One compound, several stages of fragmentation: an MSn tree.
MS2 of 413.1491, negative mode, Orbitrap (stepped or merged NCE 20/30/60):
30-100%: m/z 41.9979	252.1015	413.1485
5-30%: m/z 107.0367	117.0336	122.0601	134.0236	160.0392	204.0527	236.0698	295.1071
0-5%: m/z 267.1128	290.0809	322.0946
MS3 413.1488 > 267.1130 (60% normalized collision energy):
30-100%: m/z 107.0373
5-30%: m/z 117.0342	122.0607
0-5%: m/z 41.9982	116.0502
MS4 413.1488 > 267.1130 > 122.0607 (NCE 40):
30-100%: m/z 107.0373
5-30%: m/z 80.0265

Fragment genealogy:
C25H21N2O4- -(C9H6O2)-> C16H15N2O2- -(C9H7NO)-> C7H8NO-
- Which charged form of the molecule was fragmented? [M-H]-
- Give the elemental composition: C25H22N2O4
- Structure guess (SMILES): N(C(=O)c1cc2ccccc2o1)C(Cc1ccccc1)C(=O)Nc1cccc(OC)c1
- Which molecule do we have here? EiM08-08779
